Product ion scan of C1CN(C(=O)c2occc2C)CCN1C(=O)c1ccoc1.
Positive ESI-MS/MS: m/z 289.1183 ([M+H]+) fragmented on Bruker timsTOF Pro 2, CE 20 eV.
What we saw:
m/z: 95.0130; 109.0286; 179.0815; 207.0768; 289.1190
norm. int.: 100; 90; 2; 28; 28
ann: C5H3O2+; C6H5O2+; C9H11N2O2+; C10H11N2O3+; C15H17N2O4+
